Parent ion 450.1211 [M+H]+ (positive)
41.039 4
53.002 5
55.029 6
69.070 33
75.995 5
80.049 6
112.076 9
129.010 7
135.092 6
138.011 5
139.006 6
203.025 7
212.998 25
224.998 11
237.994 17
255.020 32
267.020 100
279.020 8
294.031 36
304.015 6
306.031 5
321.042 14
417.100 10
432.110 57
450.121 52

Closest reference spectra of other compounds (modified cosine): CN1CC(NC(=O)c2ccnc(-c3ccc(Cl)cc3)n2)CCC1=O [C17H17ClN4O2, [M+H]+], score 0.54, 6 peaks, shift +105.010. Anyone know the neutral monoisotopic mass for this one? 449.1134. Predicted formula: C19H21Cl2N7O2. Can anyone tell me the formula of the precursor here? C19H22Cl2N7O2+. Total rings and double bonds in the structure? 12. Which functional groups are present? amide, aniline nitrogen, benzene ring, pyrazole, pyrimidine, aryl chloride. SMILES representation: O=C(CCCCCn1cc(Nc2ncc(Cl)c(Nc3ccc(Cl)cc3)n2)cn1)NO. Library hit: JAK/HDAC-IN-1. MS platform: Orbitrap ID-X, MSn scans merged into one pseudo-MS2. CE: merged NCE 20/30/40/60.
